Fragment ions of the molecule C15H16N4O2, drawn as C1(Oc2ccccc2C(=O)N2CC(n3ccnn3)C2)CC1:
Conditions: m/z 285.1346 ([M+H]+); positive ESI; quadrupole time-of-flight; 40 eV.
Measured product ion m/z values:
short (below 5%): m/z 80.0499
medium (5-30%): m/z 68.0504 [C4H6N+],77.0394 [C6H5+],79.0551 [C6H7+],82.0659,96.0810,103.0548 [C8H7+],105.0336 [C7H5O+],117.0703 [C9H9+],121.0292 [C7H5O2+],133.0653 [C9H9O+],143.0498 [C10H7O+],161.0605 [C10H9O2+]
tall (above 30% of base peak): m/z 91.0547 [C7H7+],105.0703 [C8H9+],115.0547 [C9H7+],133.0289 [C8H5O2+]
